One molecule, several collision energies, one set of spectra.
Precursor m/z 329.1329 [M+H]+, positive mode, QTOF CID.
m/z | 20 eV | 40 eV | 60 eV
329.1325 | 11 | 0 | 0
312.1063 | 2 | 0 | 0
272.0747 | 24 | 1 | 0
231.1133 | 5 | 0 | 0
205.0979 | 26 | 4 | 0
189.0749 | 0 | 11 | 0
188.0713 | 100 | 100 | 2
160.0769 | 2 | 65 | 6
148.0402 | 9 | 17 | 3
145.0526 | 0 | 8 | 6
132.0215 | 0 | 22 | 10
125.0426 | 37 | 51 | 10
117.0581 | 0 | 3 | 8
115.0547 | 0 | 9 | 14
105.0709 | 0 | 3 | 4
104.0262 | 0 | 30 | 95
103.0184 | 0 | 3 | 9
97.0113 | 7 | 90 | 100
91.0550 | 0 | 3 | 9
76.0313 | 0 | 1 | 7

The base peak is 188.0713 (C11H10NO2+) when the collision energy is low and 97.0113 (C5H5S+) when it is high.
1. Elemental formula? C18H20N2O2S
2. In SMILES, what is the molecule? CC(Cc1ccsc1)NC(=O)c1ccc(C(=O)NC2CC2)cc1
